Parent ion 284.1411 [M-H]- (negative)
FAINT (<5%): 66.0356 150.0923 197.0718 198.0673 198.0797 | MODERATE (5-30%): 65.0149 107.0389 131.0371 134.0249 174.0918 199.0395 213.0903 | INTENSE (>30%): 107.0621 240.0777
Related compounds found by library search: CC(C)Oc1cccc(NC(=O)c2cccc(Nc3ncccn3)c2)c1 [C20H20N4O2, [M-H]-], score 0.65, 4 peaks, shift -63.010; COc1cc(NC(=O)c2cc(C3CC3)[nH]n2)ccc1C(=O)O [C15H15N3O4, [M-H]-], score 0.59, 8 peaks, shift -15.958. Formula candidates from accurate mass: C13H20FN3O3 (-1.7 ppm), C16H19N3O2 (+2.3 ppm), C9H24FN5S2 (+9.3 ppm); 21 CHNOPSFCl formulas within 10 ppm. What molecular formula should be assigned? C16H19N3O2. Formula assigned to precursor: C16H18N3O2-. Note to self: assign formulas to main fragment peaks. 240.0777 C13H10N3O2-; 134.0249 C7H4NO2-; 107.0621 C6H7N2-; 107.0389 C6H5NO-; 65.0149 C3HN2-. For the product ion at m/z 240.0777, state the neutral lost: C3H8. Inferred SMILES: CCCOc1cccc(NC(=O)c2cc(C3CC3)[nH]n2)c1. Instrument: Bruker timsTOF Pro 2. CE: 40 eV. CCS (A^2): 180.2.
